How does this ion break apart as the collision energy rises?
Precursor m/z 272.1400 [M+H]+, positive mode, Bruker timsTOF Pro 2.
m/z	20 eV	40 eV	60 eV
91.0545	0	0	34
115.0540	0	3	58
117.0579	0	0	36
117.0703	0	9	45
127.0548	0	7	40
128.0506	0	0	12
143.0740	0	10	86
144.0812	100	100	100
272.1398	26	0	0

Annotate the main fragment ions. 144.0812 C10H10N+; 143.0740 C10H9N+; 128.0506 C9H6N+; 127.0548 C10H7+; 117.0579 C8H7N+; 115.0540 C9H7+
Which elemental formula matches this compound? C15H17N3O2
SMILES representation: CCC1NC(=O)N(CCc2cc3ccccc3[nH]2)C1=O
